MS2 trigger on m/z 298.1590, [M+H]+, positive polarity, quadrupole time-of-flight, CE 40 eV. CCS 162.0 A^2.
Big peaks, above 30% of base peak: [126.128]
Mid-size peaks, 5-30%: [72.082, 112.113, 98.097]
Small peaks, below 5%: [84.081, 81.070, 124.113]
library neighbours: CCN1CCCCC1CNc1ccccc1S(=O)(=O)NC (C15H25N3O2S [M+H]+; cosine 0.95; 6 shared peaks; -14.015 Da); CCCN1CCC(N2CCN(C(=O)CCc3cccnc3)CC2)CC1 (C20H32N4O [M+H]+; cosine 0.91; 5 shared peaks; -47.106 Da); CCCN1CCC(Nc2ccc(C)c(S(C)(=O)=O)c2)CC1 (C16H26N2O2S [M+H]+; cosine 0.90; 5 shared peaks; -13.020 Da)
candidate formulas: C22H19N (-0.1 ppm), C14H23N3O2S (+2.1 ppm), C12H25FNO4P (+4.0 ppm); 20 CHNOPSFCl formulas within 10 ppm
formula: C14H23N3O2S
precursor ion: C14H24N3O2S+
fragments: 126.128 C8H16N+, 112.113 C7H14N+, 72.082 C4H10N+
diagnostic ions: 84.081 = tetrahydropyridinium (piperidine type)
groups: tertiary amine; aniline nitrogen; sulfonamide; benzene ring; piperidine
name: 2-{[(1-ethylpiperidin-2-yl)methyl]amino}benzene-1-sulfonamide
smiles: CCN1CCCCC1CNc1ccccc1S(N)(=O)=O
